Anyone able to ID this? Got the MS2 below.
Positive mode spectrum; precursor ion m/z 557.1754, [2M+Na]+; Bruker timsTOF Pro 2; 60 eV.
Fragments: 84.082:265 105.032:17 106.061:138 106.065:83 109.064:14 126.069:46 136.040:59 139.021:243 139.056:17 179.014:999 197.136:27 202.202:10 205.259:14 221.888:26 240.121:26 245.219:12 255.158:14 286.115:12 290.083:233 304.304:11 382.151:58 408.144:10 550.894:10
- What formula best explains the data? C13H17NO3S
- Can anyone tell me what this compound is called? 1-(4,5-dimethylthiophene-2-carbonyl)piperidine-2-carboxylic acid
- Give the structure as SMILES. Cc1cc(C(=O)N2CCCCC2C(=O)O)sc1C
